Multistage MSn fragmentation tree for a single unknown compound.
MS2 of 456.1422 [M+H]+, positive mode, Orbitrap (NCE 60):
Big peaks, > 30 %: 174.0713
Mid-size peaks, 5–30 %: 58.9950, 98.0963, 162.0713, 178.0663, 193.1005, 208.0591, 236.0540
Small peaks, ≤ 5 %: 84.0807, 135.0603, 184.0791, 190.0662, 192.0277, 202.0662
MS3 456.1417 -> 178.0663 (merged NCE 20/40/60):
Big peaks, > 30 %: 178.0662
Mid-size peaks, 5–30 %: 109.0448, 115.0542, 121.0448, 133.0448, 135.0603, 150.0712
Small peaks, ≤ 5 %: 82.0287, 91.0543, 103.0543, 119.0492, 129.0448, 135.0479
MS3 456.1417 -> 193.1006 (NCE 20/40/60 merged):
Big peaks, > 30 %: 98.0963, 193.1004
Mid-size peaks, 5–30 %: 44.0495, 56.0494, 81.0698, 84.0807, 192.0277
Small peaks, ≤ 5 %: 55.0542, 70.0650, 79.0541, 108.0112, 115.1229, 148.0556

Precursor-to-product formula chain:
C20H27FN3O4S2+ -(C10H18N2O3S2)-> C10H9FNO+
C20H27FN3O4S2+ -(C13H10FNO2S)-> C7H17N2O2S+
Formula	C20H26FN3O4S2
Smiles	CS(=O)(=O)NCC1CCCCN1C(=O)C1CSC2(c3ccc(F)cc3)CCC(=O)N12
